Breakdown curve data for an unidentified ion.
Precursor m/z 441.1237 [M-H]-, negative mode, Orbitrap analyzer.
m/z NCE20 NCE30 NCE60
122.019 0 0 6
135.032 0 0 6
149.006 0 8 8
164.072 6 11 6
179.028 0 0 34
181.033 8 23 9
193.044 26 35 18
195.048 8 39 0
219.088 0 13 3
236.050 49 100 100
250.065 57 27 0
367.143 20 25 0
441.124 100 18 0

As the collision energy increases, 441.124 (C21H21N4O5S-) gives way to 236.050 (C10H10N3O2S-) as the dominant ion.
- Anyone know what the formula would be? C21H22N4O5S
- Annotation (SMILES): CCOC(=O)c1ccc(NC(=O)CSc2c(C)cnc3c2c(=O)n(C)c(=O)n3C)cc1
